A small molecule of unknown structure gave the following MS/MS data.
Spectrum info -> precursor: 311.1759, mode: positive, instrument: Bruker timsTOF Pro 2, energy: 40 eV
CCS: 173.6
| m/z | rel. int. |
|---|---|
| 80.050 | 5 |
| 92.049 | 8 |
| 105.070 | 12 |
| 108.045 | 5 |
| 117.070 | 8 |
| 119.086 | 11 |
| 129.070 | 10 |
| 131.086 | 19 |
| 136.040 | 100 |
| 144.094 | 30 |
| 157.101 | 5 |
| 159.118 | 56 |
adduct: [M+H]+
formula: C19H22N2O2
smiles: Cc1ccc(C)c(C2CCCN2C(=O)c2c[nH]c(C)cc2=O)c1
